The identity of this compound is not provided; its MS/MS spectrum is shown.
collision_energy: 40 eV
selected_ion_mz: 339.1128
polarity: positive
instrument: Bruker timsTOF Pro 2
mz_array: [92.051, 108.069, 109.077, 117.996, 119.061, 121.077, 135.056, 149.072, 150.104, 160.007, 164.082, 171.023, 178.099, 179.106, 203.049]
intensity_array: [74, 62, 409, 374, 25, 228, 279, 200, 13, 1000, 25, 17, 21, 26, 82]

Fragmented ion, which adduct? [M+H]+
Q: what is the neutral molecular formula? C14H18N4O4S
Name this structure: 2-(N-methyl-3,5-dimethyl-1,2-oxazole-4-sulfonamido)-N-(5-methylpyridin-2-yl)acetamide
Putative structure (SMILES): Cc1ccc(NC(=O)CN(C)S(=O)(=O)c2c(C)noc2C)nc1
